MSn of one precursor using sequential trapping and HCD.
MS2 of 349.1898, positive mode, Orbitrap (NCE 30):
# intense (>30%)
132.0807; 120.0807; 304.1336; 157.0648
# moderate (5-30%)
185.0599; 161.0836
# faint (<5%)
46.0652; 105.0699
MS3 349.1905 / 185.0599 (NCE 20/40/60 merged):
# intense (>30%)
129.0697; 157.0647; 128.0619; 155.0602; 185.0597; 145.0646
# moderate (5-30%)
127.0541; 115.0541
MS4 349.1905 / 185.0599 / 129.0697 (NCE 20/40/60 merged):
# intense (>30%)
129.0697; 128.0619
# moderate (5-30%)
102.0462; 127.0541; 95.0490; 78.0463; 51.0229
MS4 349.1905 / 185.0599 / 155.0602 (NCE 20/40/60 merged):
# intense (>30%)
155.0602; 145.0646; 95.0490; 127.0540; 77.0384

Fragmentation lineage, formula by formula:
C22H25N2O2+, minus C10H16N2 gives C12H9O2+, minus C2O2 gives C10H9+
Adduct: [M+H]+
Formula: C22H24N2O2
Smiles: c1cc2ccccc2cc1OCC(=O)NCC(c1ccccc1)N(C)C
